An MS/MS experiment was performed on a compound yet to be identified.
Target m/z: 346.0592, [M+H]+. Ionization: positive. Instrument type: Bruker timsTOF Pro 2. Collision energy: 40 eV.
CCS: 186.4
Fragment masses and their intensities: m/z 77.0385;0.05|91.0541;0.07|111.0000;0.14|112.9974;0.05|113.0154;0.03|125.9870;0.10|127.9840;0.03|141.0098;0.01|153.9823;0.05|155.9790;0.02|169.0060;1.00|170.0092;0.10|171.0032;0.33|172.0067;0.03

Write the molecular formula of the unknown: C16H12ClN3O4. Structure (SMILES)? COc1ccc(Cl)cc1C(=O)Nc1cccc(-c2noc(=O)[nH]2)c1.
